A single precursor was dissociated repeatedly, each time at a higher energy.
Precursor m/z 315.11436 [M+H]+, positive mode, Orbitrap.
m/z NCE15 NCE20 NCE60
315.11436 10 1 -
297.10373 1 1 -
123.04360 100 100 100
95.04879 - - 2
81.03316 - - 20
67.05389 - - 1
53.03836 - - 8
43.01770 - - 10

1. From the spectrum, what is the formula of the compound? C17H15FN2O3
2. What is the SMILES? Cc1cc(C(=O)NCc2cc(-c3ccc(F)cc3)on2)c(C)o1
